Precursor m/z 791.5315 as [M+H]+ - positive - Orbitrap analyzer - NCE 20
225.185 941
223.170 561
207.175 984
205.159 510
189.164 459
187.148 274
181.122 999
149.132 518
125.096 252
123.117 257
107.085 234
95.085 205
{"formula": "C45H74O11", "fragments": "181.122 C11H17O2+, 149.132 C11H17+, 123.117 C9H15+", "rdbe": "9", "class": "Macrolides and analogues", "name": "Oligomycin A", "smiles": "CCC1C=CC=CCC(C)C(O)C(C)(O)C(=O)C(C)C(O)C(C)C(=O)C(C)C(O)C(C)C=CC(=O)OC2C(C)C(CC1)OC1(CCC(C)C(CC(C)O)O1)C2C"}
